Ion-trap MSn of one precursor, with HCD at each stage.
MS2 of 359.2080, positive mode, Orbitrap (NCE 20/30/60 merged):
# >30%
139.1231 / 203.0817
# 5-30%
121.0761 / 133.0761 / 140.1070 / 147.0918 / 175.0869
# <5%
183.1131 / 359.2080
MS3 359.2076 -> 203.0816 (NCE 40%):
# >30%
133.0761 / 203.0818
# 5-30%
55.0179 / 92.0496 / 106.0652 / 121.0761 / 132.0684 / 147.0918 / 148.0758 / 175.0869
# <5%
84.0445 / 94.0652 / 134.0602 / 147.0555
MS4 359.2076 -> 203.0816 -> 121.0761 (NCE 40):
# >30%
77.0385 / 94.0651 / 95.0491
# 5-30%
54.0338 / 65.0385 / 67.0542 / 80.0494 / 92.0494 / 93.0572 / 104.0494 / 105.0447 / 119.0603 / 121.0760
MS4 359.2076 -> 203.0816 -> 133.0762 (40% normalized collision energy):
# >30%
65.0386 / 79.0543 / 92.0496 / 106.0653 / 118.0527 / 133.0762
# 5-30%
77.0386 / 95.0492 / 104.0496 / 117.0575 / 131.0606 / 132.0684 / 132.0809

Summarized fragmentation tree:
C19H27N4O3+ -(C8H16N2O)-> C11H11N2O2+ -(C4H2O2)-> C7H9N2+
C19H27N4O3+ -(C8H16N2O)-> C11H11N2O2+ -(C3H2O2)-> C8H9N2+
Question: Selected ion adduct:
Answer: [M+H]+
Question: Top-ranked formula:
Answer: C19H26N4O3
Question: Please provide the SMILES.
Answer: CC(CNC(=O)c1ccc2c(c1)NC(=O)CCN2C)N1CCCCC1=O
